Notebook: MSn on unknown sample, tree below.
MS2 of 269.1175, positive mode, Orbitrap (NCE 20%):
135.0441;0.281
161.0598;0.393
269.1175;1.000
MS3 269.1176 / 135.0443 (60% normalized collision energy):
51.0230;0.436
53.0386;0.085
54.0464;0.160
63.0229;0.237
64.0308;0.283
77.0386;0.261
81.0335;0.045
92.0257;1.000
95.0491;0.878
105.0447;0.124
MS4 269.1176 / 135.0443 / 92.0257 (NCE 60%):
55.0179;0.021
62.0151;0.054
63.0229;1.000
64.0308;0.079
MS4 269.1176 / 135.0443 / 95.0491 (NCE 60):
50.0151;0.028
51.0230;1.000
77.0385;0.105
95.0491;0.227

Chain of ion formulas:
C17H17O3+, minus C9H10O gives C8H7O2+, minus C2H3O gives C6H4O+
C17H17O3+, minus C9H10O gives C8H7O2+, minus C2O gives C6H7O+
{"adduct": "[M+H]+", "formula": "C17H16O3", "class": "Linear 1,3-diarylpropanoids / Chalcones and dihydrochalcones", "smiles": "COc1ccc(C=CC(=O)c2ccc(OC)cc2)cc1", "name": "4,4'-Dimethoxychalcone"}
